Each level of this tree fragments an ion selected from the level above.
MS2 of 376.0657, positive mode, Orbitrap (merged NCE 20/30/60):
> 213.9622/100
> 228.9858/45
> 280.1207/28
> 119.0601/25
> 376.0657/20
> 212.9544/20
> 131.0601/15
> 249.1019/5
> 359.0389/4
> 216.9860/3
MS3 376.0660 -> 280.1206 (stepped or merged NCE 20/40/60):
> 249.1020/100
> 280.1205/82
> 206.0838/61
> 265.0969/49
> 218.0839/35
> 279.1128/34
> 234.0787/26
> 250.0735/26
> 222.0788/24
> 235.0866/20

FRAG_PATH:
C17H19BrN3O2+ -(BrH3N)-> C17H16N2O2+
Question: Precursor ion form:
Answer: [M+H]+
Question: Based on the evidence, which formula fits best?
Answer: C17H18BrN3O2
Question: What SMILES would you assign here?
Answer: COc1cc(Br)cc(CNCc2nc3ccccc3[nH]2)c1OC
